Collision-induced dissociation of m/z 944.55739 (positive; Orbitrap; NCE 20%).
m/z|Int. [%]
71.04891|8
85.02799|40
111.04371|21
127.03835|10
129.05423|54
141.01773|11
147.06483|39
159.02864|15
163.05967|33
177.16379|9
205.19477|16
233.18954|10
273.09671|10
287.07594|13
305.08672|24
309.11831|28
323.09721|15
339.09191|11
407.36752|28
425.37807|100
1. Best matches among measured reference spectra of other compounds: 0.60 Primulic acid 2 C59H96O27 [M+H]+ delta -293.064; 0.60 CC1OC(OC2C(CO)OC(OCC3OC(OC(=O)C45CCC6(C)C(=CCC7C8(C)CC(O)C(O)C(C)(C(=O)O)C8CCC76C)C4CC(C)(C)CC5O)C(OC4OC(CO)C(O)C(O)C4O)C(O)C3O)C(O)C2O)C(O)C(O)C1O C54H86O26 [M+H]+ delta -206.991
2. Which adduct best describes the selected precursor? [M+NH4]+
3. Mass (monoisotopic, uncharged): 926.5239
4. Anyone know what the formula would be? C48H78O17
5. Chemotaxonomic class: Terpene glycosides
6. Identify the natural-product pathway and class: Terpenoids / Triterpenoids
7. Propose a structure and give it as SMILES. CC1OC(OC2C(OC3C(OC4CCC5(C)C(CCC6(C)C5CC=C5C7CC(C)(C)CC(O)C7(C)CCC56C)C4(C)C)OC(C(=O)O)C(O)C3O)OC(CO)C(O)C2O)C(O)C(O)C1O
